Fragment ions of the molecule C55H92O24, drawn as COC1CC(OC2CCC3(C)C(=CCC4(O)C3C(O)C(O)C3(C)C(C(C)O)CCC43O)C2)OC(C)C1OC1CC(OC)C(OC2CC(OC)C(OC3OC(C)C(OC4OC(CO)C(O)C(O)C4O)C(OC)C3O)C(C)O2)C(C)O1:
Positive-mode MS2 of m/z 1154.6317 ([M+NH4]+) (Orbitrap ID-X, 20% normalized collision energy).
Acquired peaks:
95.0487/17,97.0644/100,113.0593/13,145.0856/32,161.0805/7,197.0807/4,223.0962/4 [C12H15O4+],239.1273/3 [C13H19O4+],241.1064/4 [C12H17O5+],255.1225/4 [C13H19O5+]
273.1332/24,311.2004/11,329.2112/24 [C21H29O3+],347.2219/50 [C21H31O4+],365.2325/30 [C21H33O5+],383.2430/10 [C21H35O6+]
